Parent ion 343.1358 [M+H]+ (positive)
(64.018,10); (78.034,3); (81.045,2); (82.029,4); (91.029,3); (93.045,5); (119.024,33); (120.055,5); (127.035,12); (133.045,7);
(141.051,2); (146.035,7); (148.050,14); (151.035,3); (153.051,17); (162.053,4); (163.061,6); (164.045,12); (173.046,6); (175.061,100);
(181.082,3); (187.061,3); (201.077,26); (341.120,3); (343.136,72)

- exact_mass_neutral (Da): 342.1292
- Which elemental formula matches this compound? C18H16F2N4O
- Can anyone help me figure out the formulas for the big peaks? 201.077 C10H9N4O+, 175.061 C8H7N4O+, 163.061 C7H7N4O+, 153.051 C9H7F2+, 148.050 C7H6N3O+, 146.035 C7H4N3O+, 133.045 C9H6F+, 127.035 C7H5F2+
- Suggested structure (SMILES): O=c1[nH]cnc2c(N3CCC(c4ccc(F)c(F)c4)CC3)nccc12
- MS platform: Orbitrap ID-X, MSn scans merged into one pseudo-MS2
- Energy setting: merged NCE 20/40/45/60
